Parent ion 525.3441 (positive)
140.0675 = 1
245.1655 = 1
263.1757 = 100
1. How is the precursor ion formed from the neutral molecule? [2M+H]+
2. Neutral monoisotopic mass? 262.1681
3. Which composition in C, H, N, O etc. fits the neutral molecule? C15H22N2O2
4. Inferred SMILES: c1ccc(OC(CC)C(=O)N2CCC(N)C2)cc1C
5. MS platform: Bruker timsTOF Pro 2
6. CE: 20 eV
7. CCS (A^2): 225.5
